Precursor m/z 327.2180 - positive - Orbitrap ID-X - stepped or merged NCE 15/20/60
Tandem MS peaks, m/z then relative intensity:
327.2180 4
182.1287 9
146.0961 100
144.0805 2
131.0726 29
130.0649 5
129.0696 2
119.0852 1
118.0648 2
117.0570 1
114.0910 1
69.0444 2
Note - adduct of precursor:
[M+H]+
Neutral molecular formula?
C19H26N4O
Structure, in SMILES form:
OC1CC(Cn2ccnc2)CC1NCc1cccc2c1NCCC2
